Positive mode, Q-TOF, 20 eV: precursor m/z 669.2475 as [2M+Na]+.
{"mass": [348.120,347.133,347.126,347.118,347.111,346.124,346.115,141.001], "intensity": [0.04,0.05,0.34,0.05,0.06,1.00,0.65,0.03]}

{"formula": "C15H21N3O3S", "rdbe": "7"}
